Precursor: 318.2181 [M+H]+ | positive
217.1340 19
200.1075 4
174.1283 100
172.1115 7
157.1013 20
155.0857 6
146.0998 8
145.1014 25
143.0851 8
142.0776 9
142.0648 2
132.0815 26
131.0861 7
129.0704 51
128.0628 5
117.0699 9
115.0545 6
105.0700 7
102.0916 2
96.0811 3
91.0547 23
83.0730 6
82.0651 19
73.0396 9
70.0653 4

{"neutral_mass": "317.2103", "formula": "C18H27N3O2", "fragments": "174.1283 C12H16N+, 132.0815 C9H10N+, 129.0704 C10H9+", "smiles": "NCC1(c2ccccc2)CCN(C(=O)NCC2CCCO2)CC1", "instrument": "Bruker timsTOF Pro 2", "collision_energy": "40 eV", "ccs": "180.0"}
